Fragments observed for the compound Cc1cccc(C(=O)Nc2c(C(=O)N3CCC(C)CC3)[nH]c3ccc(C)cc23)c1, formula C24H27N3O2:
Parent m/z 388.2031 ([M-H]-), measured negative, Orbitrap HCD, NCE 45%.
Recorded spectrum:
major [above 30% of base peak] at m/z 289.096 [C18H13N2O2-].
moderate [5-30%] at m/z 116.050 [C8H6N-], 261.102 [C17H13N2O-], 262.109 [C17H14N2O-].
minor [below 5%] at m/z 170.047 [C10H6N2O-], 171.055 [C10H7N2O-], 245.107 [C17H13N2-], 260.094 [C17H12N2O-], 388.201 [C24H26N3O2-].
